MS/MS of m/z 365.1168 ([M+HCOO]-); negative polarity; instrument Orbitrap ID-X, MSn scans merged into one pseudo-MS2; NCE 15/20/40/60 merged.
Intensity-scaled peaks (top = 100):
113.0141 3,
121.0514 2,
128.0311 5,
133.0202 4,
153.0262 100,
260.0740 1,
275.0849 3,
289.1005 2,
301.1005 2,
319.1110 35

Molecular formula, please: C14H14F2N6O. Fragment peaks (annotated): 319.1110 C14H13F2N6O-, 128.0311 C6H4F2N-. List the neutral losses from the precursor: CH2O2 (formic acid from the adduct) to 319.1110. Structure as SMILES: Cn1ncc2c(NCCO)nc(Nc3ccc(F)c(F)c3)nc21.
